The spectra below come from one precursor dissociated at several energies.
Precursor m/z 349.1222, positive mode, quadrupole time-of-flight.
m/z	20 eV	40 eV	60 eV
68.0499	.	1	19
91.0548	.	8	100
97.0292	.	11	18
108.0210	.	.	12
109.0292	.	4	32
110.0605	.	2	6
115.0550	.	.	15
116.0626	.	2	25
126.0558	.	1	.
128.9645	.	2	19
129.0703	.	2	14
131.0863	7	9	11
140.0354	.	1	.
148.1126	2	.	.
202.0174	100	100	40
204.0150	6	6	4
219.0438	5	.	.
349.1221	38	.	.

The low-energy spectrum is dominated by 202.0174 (C7H8NO4S+), the high-energy spectrum by 91.0548 (C7H7+).
Determine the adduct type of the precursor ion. [M+H]+. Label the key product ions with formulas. 202.0174 C7H8NO4S+; 131.0863 C10H11+; 129.0703 C10H9+; 116.0626 C9H8+; 115.0550 C9H7+; 109.0292 C6H5O2+; 108.0210 C6H4O2+; 91.0548 C7H7+. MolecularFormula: C17H20N2O4S. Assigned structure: CNS(=O)(=O)c1cc(C(=O)NCC2(c3ccccc3)CC2)c(C)o1.
